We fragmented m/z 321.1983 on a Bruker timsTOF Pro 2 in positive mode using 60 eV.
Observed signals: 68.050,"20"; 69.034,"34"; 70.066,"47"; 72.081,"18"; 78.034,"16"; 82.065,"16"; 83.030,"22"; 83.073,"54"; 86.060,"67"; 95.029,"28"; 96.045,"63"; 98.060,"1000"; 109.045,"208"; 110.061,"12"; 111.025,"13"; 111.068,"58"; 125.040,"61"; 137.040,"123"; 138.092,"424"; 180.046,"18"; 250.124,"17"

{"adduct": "[M+H]+", "diagnostic_ions": "109.045 = fluorobenzyl; 70.066 = pyrrolinium (proline/pyrrolidine immonium)", "formula": "C18H25FN2O2", "rdbe": "7", "smiles": "CC(C)C1NCCC1C(=O)N1CCC(Oc2cccc(F)c2)C1", "name": "3-[3-(3-fluorophenoxy)pyrrolidine-1-carbonyl]-2-(propan-2-yl)pyrrolidine"}
